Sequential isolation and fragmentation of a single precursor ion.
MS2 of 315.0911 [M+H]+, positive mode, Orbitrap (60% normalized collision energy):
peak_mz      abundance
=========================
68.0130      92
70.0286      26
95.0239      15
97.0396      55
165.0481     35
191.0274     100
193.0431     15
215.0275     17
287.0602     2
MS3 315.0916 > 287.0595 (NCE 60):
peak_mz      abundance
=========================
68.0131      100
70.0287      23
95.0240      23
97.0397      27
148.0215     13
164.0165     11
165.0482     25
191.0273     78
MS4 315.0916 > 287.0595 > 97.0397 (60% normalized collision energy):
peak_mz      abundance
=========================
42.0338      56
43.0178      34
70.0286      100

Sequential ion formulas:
C15H15N4O2S+ -(C2H4)-> C13H11N4O2S+ -(C9H6N2OS)-> C4H5N2O+
1. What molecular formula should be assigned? C15H14N4O2S
2. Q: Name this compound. 6-ethoxy-N-(4-methyl-1,3-benzothiazol-2-yl)pyrimidine-4-carboxamide
3. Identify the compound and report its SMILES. CCOc1cc(C(=O)Nc2nc3c(C)cccc3s2)ncn1
